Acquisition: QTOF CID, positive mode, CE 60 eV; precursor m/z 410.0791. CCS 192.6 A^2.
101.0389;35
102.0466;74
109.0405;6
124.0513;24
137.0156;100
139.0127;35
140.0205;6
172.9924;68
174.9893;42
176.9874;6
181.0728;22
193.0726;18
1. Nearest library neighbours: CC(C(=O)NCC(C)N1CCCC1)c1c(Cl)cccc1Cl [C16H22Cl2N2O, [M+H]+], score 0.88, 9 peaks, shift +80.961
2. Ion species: [M+H]+
3. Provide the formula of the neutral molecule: C17H17Cl2N5O3
4. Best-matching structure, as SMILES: CC(NC(=O)Cn1cnc2c1c(=O)n(C)c(=O)n2C)c1ccc(Cl)cc1Cl
